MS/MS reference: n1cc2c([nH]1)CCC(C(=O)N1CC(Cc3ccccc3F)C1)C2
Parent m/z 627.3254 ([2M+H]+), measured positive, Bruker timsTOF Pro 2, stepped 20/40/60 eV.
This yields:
# 0-5%
109.045 [C7H6F+]
# 5-30%
121.076 [C7H9N2+]; 149.075 [C10H10F+]; 166.103 [C10H13FN+]
# 30-100%
314.166 [C18H21FN3O+]
Ion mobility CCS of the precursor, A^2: 256.3
